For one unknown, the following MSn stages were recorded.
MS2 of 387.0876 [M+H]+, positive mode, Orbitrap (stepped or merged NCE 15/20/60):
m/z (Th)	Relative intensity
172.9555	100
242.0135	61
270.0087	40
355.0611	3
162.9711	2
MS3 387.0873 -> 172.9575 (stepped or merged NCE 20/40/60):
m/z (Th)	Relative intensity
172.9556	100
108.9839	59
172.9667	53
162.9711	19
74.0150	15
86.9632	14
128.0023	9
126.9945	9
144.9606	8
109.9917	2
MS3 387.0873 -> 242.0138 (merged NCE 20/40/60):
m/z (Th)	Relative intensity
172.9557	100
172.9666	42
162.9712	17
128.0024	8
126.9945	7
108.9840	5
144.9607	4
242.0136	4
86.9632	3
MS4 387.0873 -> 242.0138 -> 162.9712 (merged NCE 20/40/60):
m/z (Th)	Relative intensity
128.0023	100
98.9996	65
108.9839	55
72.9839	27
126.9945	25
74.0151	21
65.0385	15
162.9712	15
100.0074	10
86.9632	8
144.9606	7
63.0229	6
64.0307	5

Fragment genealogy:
C17H21Cl2N2O4+ -(C6H11NO3)-> C11H10Cl2NO+
Q: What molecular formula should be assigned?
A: C17H20Cl2N2O4
Q: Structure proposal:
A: c1c(Cl)cc(C(=O)N2CCCC2C(=O)NCC(C)C(=O)OC)cc1Cl
